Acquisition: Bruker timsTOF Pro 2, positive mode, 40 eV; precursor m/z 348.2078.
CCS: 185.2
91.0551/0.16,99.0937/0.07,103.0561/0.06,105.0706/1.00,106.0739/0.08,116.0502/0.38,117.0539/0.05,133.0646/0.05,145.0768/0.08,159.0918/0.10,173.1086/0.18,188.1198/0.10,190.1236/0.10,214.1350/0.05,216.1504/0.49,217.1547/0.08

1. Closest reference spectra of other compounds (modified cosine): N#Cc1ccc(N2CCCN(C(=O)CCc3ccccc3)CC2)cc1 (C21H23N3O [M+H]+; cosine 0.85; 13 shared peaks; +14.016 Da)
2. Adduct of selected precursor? [M+H]+
3. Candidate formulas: C9H24F3N9O2 (+0.1 ppm), C22H25N3O (+2.2 ppm), C20H30NO2P (-2.6 ppm); 26 CHNOPSFCl formulas within 10 ppm
4. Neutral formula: C22H25N3O
5. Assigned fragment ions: 216.1504 C13H18N3+; 116.0502 C8H6N+; 105.0706 C8H9+
6. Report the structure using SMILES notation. N#Cc1ccc(CN2CCCN(C(=O)CCc3ccccc3)CC2)cc1
